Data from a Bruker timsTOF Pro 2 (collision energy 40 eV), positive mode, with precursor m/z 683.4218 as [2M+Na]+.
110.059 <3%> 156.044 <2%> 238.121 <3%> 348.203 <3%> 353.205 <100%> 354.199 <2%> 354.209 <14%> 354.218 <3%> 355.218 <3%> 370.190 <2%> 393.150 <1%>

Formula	C17H26N6O
Smiles	CCCn1cc(C(=O)N2CCN(CC)C(c3nccn3C)C2)cn1
